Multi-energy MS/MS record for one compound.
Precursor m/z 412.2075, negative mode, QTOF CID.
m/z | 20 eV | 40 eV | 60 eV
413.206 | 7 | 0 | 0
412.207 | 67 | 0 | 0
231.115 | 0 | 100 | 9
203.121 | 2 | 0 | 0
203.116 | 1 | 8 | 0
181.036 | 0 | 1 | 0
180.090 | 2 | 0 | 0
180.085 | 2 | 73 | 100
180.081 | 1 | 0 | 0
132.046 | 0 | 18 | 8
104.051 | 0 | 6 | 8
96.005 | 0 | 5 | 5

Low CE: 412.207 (C23H30N3O2S-) most intense. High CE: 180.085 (C10H14NS-) most intense.
{"adduct": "[M-H]-", "fragments": "231.115 C13H15N2O2-, 180.085 C10H14NS-, 132.046 C8H6NO-", "formula": "C23H31N3O2S", "smiles": "C1CCCCN1Cc1ccc(C(=O)NCc2cccc(C(=O)NC(C)CC)c2)s1"}
